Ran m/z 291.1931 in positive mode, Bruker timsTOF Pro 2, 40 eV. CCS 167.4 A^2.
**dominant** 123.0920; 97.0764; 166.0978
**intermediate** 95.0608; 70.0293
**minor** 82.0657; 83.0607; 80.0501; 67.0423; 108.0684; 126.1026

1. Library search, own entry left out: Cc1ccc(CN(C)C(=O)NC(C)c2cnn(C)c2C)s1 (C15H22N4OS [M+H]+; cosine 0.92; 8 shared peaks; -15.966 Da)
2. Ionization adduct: [M+H]+
3. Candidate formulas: C14H22N6O (+1.1 ppm), C14H30N2S2 (+2.7 ppm), C11H23FN6O2 (-2.9 ppm), C16H28F2S (-7.4 ppm), C16H31ClS (+8.0 ppm); 12 CHNOPSFCl formulas within 10 ppm
4. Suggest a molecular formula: C14H22N6O
5. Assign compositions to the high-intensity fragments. 166.0978 C8H12N3O+; 123.0920 C7H11N2+; 97.0764 C5H9N2+
6. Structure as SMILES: Cc1nn(C)cc1C(C)NC(=O)N(C)Cc1cnn(C)c1
7. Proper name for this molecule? 1-[1-(1,3-dimethyl-1H-pyrazol-4-yl)ethyl]-3-methyl-3-[(1-methyl-1H-pyrazol-4-yl)methyl]urea
